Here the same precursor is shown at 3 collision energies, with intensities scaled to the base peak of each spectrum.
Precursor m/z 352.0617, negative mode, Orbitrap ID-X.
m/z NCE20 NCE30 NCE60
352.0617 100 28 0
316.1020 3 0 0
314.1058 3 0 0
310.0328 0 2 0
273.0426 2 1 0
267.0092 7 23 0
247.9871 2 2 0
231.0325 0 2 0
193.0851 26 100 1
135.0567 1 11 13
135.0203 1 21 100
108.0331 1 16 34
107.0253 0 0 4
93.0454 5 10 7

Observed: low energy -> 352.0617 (C16H16Cl2N3O2-) base peak; high energy -> 135.0203 (C6H3N2O2-) base peak.
{"adduct": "[M-H]-", "fragments": "267.0092 C12H9Cl2N2O-; 193.0851 C9H11N3O2-; 135.0567 C7H7N2O-; 135.0203 C6H3N2O2-", "formula": "C16H17Cl2N3O2", "smiles": "CC(N)CC(=O)Nc1ccc(=O)n(Cc2ccc(Cl)c(Cl)c2)c1", "name": "3-amino-N-{1-[(3,4-dichlorophenyl)methyl]-6-oxo-1,6-dihydropyridin-3-yl}butanamide"}
